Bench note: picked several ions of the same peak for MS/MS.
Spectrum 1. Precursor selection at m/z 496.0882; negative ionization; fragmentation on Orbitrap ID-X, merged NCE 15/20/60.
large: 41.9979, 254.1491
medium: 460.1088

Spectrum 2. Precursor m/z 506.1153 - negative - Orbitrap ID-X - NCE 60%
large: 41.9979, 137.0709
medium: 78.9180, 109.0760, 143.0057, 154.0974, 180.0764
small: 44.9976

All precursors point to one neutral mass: 461.1188 from 496.0882 as [M+Cl]-; 461.1171 from 506.1153 as [M+HCOO]-.
Question: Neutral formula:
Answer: C19H25ClFN3O5S
Question: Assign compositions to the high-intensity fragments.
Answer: from the [M+HCOO]- precursor, 180.0764 C8H10N3O2-; 154.0974 C7H12N3O-; 137.0709 C7H9N2O-; 109.0760 C6H9N2-; 41.9979 CNO-
Question: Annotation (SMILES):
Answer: CCC(C)C(NC(=O)OC(C)(C)C)c1nnc(S(=O)(=O)Cc2c(F)cccc2Cl)o1
